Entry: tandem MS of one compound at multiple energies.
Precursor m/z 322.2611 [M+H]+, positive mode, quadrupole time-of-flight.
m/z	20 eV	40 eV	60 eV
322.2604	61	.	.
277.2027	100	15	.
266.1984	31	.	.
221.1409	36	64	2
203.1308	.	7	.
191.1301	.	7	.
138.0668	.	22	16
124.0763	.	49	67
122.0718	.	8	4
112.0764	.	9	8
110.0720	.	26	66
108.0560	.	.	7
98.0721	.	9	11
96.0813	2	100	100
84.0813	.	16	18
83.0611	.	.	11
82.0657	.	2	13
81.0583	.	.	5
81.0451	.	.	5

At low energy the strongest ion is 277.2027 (C15H25N4O+), but at high energy 96.0813 (C6H10N+) outgrows it.
- Key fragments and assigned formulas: 277.2027 C15H25N4O+, 266.1984 C13H24N5O+, 221.1409 C11H17N4O+, 138.0668 C6H8N3O+, 124.0763 C7H10NO+, 110.0720 C5H8N3+, 98.0721 C4H8N3+, 96.0813 C6H10N+
- Determine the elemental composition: C17H31N5O
- Which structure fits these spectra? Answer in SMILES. Cc1cc(NC(=O)CN2CCCC(N(C)C)C2)n(C(C)(C)C)n1
